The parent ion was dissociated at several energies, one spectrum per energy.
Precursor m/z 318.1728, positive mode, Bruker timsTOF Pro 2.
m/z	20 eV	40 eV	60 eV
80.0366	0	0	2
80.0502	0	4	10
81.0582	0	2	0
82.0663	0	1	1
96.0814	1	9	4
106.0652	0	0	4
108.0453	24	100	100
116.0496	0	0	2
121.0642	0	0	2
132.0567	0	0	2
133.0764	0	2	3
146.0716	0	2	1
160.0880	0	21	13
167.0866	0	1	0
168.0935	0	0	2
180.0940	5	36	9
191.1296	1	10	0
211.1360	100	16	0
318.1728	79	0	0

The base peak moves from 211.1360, C10H16FN4+, at the lowest energy to 108.0453, C6H6NO+, at the highest.
1. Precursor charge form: [M+H]+
2. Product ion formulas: 211.1360 C10H16FN4+; 191.1296 C10H15N4+; 180.0940 C9H11FN3+; 108.0453 C6H6NO+
3. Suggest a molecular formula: C16H20FN5O
4. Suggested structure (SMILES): Cc1[nH]ccc1C(=O)N(C)CC1CC(F)CN1c1ccncn1
